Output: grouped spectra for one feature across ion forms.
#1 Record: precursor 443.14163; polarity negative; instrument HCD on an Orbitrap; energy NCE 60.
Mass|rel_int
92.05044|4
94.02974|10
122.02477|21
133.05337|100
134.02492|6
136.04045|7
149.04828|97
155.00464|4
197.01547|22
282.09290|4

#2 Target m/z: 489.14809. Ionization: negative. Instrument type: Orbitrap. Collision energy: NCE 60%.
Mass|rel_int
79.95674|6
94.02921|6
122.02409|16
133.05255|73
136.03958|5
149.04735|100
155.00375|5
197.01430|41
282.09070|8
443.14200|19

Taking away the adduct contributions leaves 444.1489 from 443.14163 as [M-H]-, 444.1499 from 489.14809 as [M+HCOO]-.
FORMULA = C18H28N4O5S2
FRAGMENTS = from the [M-H]- precursor, 282.09290 C12H16N3O3S-, 197.01547 C8H7NO3S-, 155.00464 C6H5NO2S-, 133.05337 C8H7NO-, 92.05044 C6H6N-
SMILES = CC(=O)Nc1ccc(S(=O)(=O)N2CCN(S(=O)(=O)N3CCCCCC3)CC2)cc1
